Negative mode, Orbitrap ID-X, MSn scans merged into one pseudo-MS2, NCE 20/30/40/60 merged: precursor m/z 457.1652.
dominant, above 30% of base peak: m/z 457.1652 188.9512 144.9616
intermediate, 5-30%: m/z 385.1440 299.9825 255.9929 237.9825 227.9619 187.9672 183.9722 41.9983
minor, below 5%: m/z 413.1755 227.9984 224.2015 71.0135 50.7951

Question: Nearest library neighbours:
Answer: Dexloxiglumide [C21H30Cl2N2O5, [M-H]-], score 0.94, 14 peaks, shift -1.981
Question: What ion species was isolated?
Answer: [M-H]-
Question: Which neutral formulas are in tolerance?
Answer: C21H31F5OS2 (-2.6 ppm), C22H32Cl2N2O4 (-3.1 ppm), C14H31F4N4O4PS (-3.3 ppm); 125 CHNOPSFCl formulas within 5 ppm
Question: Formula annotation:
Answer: C22H32Cl2N2O4
Question: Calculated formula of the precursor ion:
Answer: C22H31Cl2N2O4-
Question: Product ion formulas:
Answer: 299.9825 C12H8Cl2NO4-, 237.9825 C11H6Cl2NO-, 144.9616 C6H3Cl2-
Question: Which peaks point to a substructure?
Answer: 41.9983 = cyanate
Question: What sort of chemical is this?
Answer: Amino acids, peptides, and analogues
Question: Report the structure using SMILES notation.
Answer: CCCCCN(CCCCC)C(=O)C(CCC(=O)O)NC(=O)c1ccc(Cl)c(Cl)c1
Question: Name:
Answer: Lorglumide
